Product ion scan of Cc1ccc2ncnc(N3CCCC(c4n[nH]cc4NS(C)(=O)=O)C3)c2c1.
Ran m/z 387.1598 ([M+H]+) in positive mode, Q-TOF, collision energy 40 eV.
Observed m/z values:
mz & Rel. Int. & Annotation \\
160.087 & 1.00 & C9H10N3+ \\
164.106 & 0.89 &  \\
172.088 & 0.62 & C10H10N3+ \\
173.095 & 0.59 &  \\
186.103 & 0.61 & C11H12N3+ \\
199.111 & 0.59 &  \\
253.142 & 0.43 &  \\
307.167 & 0.74 & C17H19N6+ \\
